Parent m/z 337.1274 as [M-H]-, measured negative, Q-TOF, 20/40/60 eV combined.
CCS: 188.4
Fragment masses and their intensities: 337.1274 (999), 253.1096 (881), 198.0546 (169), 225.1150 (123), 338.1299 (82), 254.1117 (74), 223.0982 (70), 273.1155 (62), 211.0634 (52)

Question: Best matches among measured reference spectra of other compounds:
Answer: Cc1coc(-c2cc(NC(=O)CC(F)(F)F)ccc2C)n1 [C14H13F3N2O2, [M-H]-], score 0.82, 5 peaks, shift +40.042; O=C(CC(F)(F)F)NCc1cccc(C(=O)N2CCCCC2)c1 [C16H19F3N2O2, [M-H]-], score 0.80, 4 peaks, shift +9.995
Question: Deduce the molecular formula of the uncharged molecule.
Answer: C16H17F3N4O
Question: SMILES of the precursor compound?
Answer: C1CCc2nnc(-c3cccc(NC(=O)CC(F)(F)F)c3)n2CC1
